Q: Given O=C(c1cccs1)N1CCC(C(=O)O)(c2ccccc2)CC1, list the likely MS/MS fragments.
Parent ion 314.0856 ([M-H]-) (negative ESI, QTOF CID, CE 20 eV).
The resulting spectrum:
82.996 6 C4H3S-
186.093 32 C12H12NO-
236.108 4
270.096 100 C16H16NOS-
Ion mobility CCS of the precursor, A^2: 263.2
